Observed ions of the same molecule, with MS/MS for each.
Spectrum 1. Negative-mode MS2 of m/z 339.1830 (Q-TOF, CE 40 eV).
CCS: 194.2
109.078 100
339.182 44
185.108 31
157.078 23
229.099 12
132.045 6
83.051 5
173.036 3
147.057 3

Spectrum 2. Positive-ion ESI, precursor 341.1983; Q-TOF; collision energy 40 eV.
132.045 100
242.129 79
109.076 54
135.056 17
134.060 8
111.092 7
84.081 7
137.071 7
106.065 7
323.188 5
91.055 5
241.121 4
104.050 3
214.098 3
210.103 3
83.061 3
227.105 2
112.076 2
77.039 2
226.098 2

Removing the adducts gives 340.1903 from 339.1830 as [M-H]-, 340.1910 from 341.1983 as [M+H]+.
{"formula": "C19H24N4O2", "fragments": "from the [M+H]+ precursor, 242.129 C14H16N3O+; 135.056 C7H7N2O+; 134.060 C8H8NO+; 132.045 C8H6NO+; 109.076 C6H9N2+", "smiles": "CCc1cc(C(=O)Nc2cccc(CN3CCCCC3=O)c2)n(C)n1"}
